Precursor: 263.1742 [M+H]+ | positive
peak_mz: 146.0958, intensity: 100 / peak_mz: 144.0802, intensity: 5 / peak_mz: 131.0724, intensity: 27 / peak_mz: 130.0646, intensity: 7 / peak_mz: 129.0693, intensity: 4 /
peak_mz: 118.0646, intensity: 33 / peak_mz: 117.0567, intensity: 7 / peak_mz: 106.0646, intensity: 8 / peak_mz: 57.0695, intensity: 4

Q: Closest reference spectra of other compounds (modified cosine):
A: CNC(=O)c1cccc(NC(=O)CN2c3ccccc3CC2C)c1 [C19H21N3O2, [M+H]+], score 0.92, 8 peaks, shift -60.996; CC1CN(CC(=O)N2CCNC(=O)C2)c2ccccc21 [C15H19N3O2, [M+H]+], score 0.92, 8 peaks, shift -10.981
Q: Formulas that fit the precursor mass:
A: C10H23ClN6 (-1.3 ppm), C15H22N2O2 (-4.6 ppm), C13H21F3N2 (+4.7 ppm); 4 CHNOPSFCl formulas within 5 ppm
Q: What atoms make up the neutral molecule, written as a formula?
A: C15H22N2O2
Q: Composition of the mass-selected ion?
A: C15H23N2O2+
Q: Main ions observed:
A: 146.0958 C10H12N+; 131.0724 C9H9N+; 118.0646 C8H8N+; 117.0567 C8H7N+; 106.0646 C7H8N+
Q: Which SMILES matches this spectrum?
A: CC(C)(C)OC(=O)NCC1CNc2ccccc2C1
Q: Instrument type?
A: Orbitrap ID-X
Q: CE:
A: NCE 60%
